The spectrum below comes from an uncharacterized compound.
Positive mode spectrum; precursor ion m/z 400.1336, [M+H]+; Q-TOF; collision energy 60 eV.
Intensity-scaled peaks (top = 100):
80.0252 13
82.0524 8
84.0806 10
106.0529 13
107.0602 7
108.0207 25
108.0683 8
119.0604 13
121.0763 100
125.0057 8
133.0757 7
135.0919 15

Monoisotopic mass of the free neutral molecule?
399.1253
Formula, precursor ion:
C20H22N3O4S+
Major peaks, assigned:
135.0919 C8H11N2+, 121.0763 C7H9N2+, 106.0529 C6H6N2+
m/z 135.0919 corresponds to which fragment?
C8H11N2+
Which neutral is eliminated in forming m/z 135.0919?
C12H11NO4S
What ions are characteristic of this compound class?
84.0806 = tetrahydropyridinium (piperidine type)
Top-ranked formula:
C20H21N3O4S
Degree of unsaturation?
12
What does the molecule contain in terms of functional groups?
amide; benzene ring; piperidine; furan; imidazole
Structure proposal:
O=C(c1ccc(CS(=O)(=O)c2ccccc2)o1)N1CCCCC1c1ncc[nH]1
